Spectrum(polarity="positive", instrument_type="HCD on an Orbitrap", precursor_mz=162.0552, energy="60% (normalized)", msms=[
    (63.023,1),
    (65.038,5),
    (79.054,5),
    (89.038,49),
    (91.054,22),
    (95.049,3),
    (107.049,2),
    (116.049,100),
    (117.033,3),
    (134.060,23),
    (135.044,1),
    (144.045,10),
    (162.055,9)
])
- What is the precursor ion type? [M+H]+
- Characteristic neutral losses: H2O (water) to 144.045, CO (carbon monoxide) to 134.060
- State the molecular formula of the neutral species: C9H7NO2
- Elucidated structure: O=c1[nH]ccc2c(O)cccc12
- So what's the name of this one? 1,5-isoquinolinediol
